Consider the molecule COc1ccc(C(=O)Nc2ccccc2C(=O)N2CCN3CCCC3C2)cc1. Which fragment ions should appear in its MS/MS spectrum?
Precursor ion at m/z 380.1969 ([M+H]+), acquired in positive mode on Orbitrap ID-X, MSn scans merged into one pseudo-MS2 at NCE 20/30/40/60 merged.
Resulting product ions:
MAJOR, above 30% of base peak | 90.034 [C6H4N+] 92.026 [C6H4O+] 95.049 [C6H7O+] 127.123 [C7H15N2+] 135.044 [C8H7O2+] 146.024 [C8H4NO2+] 254.081 [C15H12NO3+]
MODERATE, 5-30% | 51.023 [C4H3+] 63.023 [C5H3+] 64.018 [C4H2N+] 64.031 [C5H4+] 77.039 [C6H5+] 84.081 [C5H10N+] 105.045 [C6H5N2+] 125.060 125.107 [C7H13N2+]
